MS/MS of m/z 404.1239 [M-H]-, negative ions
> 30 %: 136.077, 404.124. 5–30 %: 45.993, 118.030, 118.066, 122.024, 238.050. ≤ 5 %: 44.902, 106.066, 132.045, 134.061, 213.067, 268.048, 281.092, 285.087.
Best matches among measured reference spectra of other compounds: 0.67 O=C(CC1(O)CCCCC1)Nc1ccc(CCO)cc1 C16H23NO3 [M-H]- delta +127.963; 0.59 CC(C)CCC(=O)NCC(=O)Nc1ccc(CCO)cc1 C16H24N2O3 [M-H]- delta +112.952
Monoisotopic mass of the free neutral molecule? 405.1325
Formulas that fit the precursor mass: C22H19N3O5 (-3.2 ppm), C25H21ClFNO (+4.0 ppm), C24H21FNO2P (+4.4 ppm); 81 CHNOPSFCl formulas within 5 ppm
Neutral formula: C22H19N3O5
What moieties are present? amide; alcohol; nitro; benzene ring
Annotation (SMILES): O=C(Nc1ccccc1C(=O)Nc1ccc(CCO)cc1)c1ccc([N+](=O)[O-])cc1
MS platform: Orbitrap ID-X
Energy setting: stepped or merged NCE 20/45/60
